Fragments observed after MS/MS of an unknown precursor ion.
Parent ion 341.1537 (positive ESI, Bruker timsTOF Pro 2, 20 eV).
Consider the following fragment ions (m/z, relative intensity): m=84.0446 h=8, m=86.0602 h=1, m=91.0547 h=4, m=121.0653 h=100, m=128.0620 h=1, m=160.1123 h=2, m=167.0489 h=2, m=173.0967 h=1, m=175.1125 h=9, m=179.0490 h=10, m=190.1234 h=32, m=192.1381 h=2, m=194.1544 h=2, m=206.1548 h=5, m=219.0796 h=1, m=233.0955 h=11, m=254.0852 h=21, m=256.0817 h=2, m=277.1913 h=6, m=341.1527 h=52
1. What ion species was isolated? [M+H]+
2. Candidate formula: C16H24N2O4S
3. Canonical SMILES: COc1ccccc1CC1CCCN1S(=O)(=O)N1CCOCC1
